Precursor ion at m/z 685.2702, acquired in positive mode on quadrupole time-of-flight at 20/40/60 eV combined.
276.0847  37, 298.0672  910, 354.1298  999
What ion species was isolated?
[2M+Na]+
What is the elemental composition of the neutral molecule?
C16H20F3NO3
double_bond_equivalents:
6
